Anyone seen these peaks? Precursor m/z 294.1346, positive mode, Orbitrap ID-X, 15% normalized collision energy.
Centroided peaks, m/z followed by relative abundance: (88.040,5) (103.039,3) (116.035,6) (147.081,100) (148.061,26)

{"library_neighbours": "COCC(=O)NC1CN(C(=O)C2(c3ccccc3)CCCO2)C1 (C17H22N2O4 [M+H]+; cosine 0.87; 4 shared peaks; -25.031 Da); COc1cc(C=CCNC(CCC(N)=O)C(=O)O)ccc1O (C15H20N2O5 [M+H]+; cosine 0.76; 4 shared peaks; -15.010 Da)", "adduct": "[M+H]+", "candidate_formulas": "C16H23NS2 (+0.4 ppm), C16H15N5O (-1.1 ppm), C8H17ClFN9 (-2.1 ppm), C15H19NO5 (+3.4 ppm); 11 CHNOPSFCl formulas within 5 ppm", "formula": "C15H19NO5", "smiles": "COC(=O)COCC(=O)NC1CC(C)Oc2ccccc21"}
